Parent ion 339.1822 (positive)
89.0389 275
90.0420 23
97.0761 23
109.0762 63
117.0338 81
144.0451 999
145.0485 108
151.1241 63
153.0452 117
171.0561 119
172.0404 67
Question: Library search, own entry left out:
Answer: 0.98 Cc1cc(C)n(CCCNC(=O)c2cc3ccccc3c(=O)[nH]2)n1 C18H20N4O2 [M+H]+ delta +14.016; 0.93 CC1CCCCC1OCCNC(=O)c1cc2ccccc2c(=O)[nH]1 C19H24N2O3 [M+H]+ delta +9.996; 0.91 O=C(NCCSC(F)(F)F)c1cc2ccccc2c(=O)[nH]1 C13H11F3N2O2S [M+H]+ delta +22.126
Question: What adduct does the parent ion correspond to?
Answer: [M+H]+
Question: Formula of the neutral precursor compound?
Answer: C19H22N4O2
Question: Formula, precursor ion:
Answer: C19H23N4O2+
Question: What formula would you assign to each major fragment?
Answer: 172.0404 C10H6NO2+; 171.0561 C10H7N2O+; 153.0452 C10H5N2+; 144.0451 C9H6NO+; 109.0762 C6H9N2+
Question: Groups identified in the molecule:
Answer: amide, benzene ring, pyridine, pyrazole
Question: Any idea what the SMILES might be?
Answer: Cc1cc(C)n(CC(C)CNC(=O)c2cc3ccccc3c(=O)[nH]2)n1
Question: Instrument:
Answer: Bruker timsTOF Pro 2
Question: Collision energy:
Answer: 60 eV
Question: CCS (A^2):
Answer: 184.6
